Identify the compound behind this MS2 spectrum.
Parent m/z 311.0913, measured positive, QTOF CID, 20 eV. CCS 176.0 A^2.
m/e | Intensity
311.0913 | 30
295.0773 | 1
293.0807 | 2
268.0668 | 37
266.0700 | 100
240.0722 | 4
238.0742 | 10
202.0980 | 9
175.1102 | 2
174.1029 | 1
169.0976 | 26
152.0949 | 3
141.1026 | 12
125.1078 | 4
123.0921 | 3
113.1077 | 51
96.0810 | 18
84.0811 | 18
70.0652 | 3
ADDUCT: [M+H]+
FORMULA: C13H15ClN4O3
GROUPS: lactam, primary amine, furan, aryl chloride
SMILES: NC1CCCCN(Cc2nc(-c3ccc(Cl)o3)no2)C1=O
